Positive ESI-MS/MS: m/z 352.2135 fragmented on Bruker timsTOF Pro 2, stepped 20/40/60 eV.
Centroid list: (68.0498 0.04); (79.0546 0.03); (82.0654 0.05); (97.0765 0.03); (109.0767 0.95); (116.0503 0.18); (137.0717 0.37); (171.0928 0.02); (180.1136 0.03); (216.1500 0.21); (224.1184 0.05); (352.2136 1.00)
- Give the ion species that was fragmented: [M+H]+
- Anyone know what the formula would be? C20H25N5O
- Elucidated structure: c1(CN2CCN(C(=O)Cn3nc(C)cc3C)C(C)C2)ccc(C#N)cc1
